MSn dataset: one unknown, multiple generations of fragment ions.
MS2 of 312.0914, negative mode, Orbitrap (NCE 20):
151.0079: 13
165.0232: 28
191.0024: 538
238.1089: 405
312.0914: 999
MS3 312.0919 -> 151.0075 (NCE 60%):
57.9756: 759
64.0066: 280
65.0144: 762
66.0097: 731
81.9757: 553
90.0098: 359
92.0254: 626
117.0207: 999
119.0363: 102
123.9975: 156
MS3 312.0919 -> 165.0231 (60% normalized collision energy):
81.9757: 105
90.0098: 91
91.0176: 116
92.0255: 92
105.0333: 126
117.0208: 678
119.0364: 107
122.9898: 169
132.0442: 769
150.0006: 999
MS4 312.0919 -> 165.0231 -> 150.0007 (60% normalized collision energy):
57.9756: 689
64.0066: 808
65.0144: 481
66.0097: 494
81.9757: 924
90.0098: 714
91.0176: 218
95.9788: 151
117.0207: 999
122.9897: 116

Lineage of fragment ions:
C15H14N5OS- -(C10H11NO)-> C5H3N4S-
C15H14N5OS- -(C9H9NO)-> C6H5N4S- -(CH3)-> C5H2N4S-
adduct: [M-H]-
formula: C15H15N5OS
smiles: Cc1cccc(C)c1NC(=O)CSc1ncnc2nc[nH]c12
